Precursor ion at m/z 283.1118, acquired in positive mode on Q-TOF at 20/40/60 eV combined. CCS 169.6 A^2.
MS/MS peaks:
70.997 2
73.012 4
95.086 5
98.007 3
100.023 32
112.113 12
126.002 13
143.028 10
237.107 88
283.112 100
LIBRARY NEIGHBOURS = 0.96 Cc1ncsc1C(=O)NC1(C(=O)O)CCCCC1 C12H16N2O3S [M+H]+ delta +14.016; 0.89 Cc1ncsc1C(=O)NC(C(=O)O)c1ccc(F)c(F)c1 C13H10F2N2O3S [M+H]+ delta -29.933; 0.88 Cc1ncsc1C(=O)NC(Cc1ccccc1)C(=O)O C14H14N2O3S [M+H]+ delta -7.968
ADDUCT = [M+H]+
FORMULA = C13H18N2O3S
RDBE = 6
SMILES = Cc1ncsc1C(=O)NC1(C(=O)O)CCC(C)CC1
